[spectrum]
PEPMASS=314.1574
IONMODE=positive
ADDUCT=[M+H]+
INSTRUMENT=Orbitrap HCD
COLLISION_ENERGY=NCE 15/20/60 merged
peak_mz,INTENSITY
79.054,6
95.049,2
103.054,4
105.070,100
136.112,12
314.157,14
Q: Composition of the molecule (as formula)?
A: C19H23NOS
Q: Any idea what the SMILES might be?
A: Cc1cc(C)c(NC(=O)CSCc2ccccc2C)c(C)c1
